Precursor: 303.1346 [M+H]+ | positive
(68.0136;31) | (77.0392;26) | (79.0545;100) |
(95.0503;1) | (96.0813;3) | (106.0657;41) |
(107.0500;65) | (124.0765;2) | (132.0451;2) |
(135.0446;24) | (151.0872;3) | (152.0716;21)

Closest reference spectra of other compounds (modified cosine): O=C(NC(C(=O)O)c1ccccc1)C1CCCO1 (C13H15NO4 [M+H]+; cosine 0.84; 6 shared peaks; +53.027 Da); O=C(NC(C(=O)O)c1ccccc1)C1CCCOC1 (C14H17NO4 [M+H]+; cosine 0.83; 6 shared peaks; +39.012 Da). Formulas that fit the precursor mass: C16H24ClFS (+0.6 ppm), C16H18N2O4 (+2.2 ppm), C14H23O5P (-3.3 ppm), C13H22ClF3O2 (+4.2 ppm), C10H19N6O3P (+5.6 ppm); 40 CHNOPSFCl formulas within 10 ppm. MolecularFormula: C16H18N2O4. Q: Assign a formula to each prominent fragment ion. 107.0500 C7H7O+; 106.0657 C7H8N+; 79.0545 C6H7+; 77.0392 C6H5+; 68.0136 C3H2NO+. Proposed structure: CCC(C)c1cc(C(=O)NC(C(=O)O)c2ccccc2)on1. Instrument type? Bruker timsTOF Pro 2. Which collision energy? 40 eV. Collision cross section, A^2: 256.9.
